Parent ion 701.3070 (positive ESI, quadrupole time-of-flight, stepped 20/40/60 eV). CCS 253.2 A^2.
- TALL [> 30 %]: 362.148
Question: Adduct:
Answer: [2M+Na]+
Question: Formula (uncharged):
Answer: C19H21N3O3
Question: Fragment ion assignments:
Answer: 362.148 C19H21N3NaO3+
